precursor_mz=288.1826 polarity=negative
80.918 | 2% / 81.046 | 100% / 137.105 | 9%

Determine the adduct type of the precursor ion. [M-H]-. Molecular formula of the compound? C15H23N5O. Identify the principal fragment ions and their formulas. 81.046 C4H5N2-. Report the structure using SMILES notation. Cc1cnn(CCNC(=O)c2cc(C(C)(C)C)nn2C)c1. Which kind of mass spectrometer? Bruker timsTOF Pro 2. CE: 40 eV. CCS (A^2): 180.9.
